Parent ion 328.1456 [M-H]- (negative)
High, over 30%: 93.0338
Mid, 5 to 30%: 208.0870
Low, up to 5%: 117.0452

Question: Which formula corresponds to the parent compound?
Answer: C21H19N3O
Question: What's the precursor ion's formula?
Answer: C21H18N3O-
Question: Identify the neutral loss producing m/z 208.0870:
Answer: C8H8O
Question: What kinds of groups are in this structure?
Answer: aniline nitrogen; benzene ring; imidazole
Question: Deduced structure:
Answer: c1ccc(Nc2nc3ccccc3n2CCOc2ccccc2)cc1
Question: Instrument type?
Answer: Orbitrap ID-X
Question: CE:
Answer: NCE 60
